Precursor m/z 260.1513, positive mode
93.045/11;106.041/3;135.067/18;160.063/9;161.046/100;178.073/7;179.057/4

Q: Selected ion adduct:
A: [M+H]+
Q: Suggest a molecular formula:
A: C13H17N5O
Q: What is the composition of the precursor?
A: C13H18N5O+
Q: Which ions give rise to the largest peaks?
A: 178.073 C7H8N5O+, 161.046 C7H5N4O+, 160.063 C7H6N5+, 135.067 C6H7N4+
Q: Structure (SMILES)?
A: Cc1ccnc2nc(C(=O)NCC3CCCC3)nn12
Q: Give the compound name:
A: N-(cyclopentylmethyl)-7-methyl-[1,2,4]triazolo[1,5-a]pyrimidine-2-carboxamide
Q: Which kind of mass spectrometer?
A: Bruker timsTOF Pro 2
Q: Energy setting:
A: 40 eV
Q: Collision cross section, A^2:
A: 164.8
